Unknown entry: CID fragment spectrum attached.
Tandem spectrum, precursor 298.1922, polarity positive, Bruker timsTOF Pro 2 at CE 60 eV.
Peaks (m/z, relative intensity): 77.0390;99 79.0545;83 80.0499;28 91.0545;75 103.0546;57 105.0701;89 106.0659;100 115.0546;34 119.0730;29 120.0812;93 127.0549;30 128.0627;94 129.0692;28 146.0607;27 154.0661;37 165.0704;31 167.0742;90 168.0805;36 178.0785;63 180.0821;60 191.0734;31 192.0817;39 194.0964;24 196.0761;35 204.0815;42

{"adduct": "[M+H]+", "formula": "C18H23N3O", "smiles": "CN(C)Cc1cccc(CNC(=O)c2[nH]ccc2C2CC2)c1"}
